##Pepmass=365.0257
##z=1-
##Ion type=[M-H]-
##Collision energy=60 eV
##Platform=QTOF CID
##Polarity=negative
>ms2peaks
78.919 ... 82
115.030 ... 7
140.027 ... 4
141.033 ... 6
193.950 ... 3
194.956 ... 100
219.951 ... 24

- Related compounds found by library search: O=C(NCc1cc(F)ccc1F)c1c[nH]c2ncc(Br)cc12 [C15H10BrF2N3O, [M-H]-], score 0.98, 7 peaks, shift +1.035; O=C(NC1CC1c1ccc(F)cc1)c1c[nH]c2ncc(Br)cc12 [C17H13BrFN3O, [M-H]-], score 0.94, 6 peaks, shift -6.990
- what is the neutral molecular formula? C14H15BrN4O3
- Structure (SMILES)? NC(=O)C1CCC(CNC(=O)c2c[nH]c3ncc(Br)cc23)O1
